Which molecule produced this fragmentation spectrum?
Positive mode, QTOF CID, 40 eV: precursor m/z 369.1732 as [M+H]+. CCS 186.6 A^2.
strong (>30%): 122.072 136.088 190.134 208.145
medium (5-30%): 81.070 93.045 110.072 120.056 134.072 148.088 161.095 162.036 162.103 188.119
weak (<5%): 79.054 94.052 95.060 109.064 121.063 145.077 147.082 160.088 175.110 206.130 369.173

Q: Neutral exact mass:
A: 368.1649
Q: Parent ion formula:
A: C20H22FN4O2+
Q: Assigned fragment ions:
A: 162.103 C9H12N3+, 162.036 C9H5FNO+, 122.072 C6H8N3+, 120.056 C6H6N3+, 93.045 C5H5N2+
Q: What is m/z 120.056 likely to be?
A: C6H6N3+
Q: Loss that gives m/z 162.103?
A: C11H10FNO2
Q: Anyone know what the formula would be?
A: C20H21FN4O2
Q: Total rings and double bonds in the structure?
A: 12
Q: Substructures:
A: amide, alcohol, aniline nitrogen, benzene ring, pyridine, indole, piperidine
Q: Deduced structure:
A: O=C(Nc1cccnc1N1CCC(CO)CC1)c1cc2c(F)cccc2[nH]1
Q: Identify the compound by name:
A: 4-fluoro-N-{2-[4-(hydroxymethyl)piperidin-1-yl]pyridin-3-yl}-1H-indole-2-carboxamide
